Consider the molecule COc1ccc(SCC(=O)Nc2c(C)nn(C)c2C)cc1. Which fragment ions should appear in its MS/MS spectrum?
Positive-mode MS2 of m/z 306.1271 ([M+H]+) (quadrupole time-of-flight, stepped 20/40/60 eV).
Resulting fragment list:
306.128 Th, 1000 | 198.070 Th, 71 | 167.106 Th, 187 | 166.098 Th, 61 | 153.037 Th, 90 | 152.082 Th, 518 | 139.087 Th, 92 | 126.103 Th, 293 | 124.088 Th, 318 | 121.076 Th, 50 | 110.075 Th, 75 | 109.076 Th, 86 | 107.059 Th, 104 | 95.061 Th, 55 | 84.068 Th, 104 | 83.061 Th, 60.
